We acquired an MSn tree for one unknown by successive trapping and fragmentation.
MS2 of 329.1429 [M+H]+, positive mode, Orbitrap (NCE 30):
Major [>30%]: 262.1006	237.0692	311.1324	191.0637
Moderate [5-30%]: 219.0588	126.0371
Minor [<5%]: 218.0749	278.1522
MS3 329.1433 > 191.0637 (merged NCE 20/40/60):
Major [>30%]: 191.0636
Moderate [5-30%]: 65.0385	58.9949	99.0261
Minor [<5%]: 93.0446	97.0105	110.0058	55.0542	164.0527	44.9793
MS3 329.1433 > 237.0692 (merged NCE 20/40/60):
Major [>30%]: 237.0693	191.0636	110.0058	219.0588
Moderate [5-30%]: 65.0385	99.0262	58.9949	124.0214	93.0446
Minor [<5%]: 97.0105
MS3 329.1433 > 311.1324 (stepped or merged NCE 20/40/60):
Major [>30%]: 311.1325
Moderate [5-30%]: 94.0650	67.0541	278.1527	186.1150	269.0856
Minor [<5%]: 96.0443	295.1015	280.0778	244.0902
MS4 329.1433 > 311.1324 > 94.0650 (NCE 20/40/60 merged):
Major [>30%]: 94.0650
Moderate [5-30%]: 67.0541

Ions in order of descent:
C17H21N4OS+ -(C7H10N2O)-> C10H11N2S+
C17H21N4OS+ -(H2O)-> C17H19N4S+ -(C11H11N3S)-> C6H8N+
Molecular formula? C17H20N4OS
Annotation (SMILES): CC(C)c1sc(-n2cccc2)nc1C(=O)NCCn1cccc1
